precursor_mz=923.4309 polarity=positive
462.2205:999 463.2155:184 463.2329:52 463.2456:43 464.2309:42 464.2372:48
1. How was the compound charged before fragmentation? [2M+H]+
2. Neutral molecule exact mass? 461.2115
3. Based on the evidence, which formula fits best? C27H28FN3O3
4. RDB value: 15
5. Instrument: Bruker timsTOF Pro 2
6. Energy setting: 20 eV
7. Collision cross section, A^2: 291.1
